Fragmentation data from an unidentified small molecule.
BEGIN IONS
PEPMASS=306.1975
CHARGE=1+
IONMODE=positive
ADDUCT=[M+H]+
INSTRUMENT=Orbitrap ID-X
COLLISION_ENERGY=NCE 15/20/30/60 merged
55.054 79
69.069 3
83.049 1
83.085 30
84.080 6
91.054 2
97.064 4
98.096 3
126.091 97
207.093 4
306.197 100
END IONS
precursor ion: C17H25FN3O+
fragments: 207.093 C11H12FN2O+, 126.091 C7H12NO+, 97.064 C6H9O+, 84.080 C5H10N+, 83.085 C6H11+, 69.069 C5H9+, 55.054 C4H7+
formula: C17H24FN3O
groups: aniline nitrogen, urea, benzene ring, piperidine, piperazine, aryl fluoride
smiles: CC1CCN(C(=O)N2CCN(c3ccc(F)cc3)CC2)CC1
name: 4-(4-fluorophenyl)piperazinyl 4-methylpiperidyl ketone
